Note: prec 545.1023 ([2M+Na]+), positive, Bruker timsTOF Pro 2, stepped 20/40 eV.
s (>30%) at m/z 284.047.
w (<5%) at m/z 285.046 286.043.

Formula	C12H11N3O2S
